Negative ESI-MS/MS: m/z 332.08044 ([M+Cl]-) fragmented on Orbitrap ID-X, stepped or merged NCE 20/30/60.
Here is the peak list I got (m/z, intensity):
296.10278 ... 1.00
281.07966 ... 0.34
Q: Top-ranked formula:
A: C16H15N3O3
Q: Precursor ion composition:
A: C16H15ClN3O3-
Q: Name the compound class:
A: Benzodiazines
Q: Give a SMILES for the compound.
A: COc1cc2ncnc(Nc3cccc(O)c3)c2cc1OC
Q: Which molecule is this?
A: whi-p180
